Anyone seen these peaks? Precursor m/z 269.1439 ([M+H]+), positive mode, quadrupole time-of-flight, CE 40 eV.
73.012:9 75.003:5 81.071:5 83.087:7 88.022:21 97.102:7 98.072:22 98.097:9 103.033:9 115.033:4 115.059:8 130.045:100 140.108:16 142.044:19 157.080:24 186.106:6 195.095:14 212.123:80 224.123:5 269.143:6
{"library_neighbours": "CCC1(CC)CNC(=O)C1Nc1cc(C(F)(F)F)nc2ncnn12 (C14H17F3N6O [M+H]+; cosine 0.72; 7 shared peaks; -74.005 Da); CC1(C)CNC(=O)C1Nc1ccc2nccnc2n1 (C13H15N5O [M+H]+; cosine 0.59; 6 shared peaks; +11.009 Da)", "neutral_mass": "268.1358", "formula": "C12H20N4OS", "fragments": "212.123 C10H18N3S+, 195.095 C10H15N2S+, 142.044 C5H8N3S+, 140.108 C8H14NO+, 130.045 C4H8N3S+, 98.097 C6H12N+, 97.102 C7H13+, 83.087 C6H11+", "rdbe": "5", "smiles": "CCc1nsc(NC2C(=O)NCC2(CC)CC)n1", "name": "4,4-diethyl-3-[(3-ethyl-1,2,4-thiadiazol-5-yl)amino]pyrrolidin-2-one"}
